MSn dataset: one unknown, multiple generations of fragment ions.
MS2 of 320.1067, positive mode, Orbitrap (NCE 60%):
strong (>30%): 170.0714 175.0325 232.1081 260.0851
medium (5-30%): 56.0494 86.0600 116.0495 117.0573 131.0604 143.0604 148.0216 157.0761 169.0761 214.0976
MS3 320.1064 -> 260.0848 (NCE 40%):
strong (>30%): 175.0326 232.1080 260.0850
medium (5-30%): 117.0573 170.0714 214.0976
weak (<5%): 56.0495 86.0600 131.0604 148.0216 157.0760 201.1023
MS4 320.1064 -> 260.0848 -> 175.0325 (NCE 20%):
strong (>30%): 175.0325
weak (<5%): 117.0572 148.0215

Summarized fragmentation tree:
C15H18N3O3S+ -(C2H4O2)-> C13H14N3OS+ -(C4H7NO)-> C9H7N2S+
1. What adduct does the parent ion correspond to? [M+H]+
2. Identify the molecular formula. C15H17N3O3S
3. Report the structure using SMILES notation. COC(=O)CSc1nc(N2CCOCC2)c2ccccc2n1
